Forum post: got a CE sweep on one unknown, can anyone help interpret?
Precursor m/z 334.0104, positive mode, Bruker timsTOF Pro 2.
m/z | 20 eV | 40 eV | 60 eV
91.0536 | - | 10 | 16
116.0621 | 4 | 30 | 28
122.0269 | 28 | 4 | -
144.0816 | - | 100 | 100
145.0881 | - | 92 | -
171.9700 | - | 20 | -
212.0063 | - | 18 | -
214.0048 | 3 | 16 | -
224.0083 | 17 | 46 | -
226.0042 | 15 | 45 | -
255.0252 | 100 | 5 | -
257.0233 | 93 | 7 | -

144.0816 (C10H10N+) becomes the base peak at high energy, while 255.0252 (C11H14BrNO+) holds that role at low energy.
Q: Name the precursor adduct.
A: [M+H]+
Q: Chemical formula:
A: C12H16BrNO3S
Q: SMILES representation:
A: CC1C(c2ccc(Br)cc2)OCCN1S(C)(=O)=O
Q: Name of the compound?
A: 2-(4-bromophenyl)-4-methanesulfonyl-3-methylmorpholine
